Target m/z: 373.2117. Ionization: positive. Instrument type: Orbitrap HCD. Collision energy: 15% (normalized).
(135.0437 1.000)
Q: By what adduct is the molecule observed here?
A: [M+H]+
Q: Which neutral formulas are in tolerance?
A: C21H28N2O4 (-1.3 ppm), C12H30FN6O4P (-1.6 ppm), C22H29FN2S (+2.4 ppm), C21H34ClFS (-2.6 ppm); 27 CHNOPSFCl formulas within 5 ppm
Q: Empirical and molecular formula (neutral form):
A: C21H28N2O4
Q: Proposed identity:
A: N-[(1,3-dioxaindan-5-yl)methyl]-N-cyclohexyl-1-methyl-2-oxopiperidine-4-carboxamide
Q: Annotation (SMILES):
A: CN1CCC(C(=O)N(Cc2ccc3c(c2)OCO3)C2CCCCC2)CC1=O
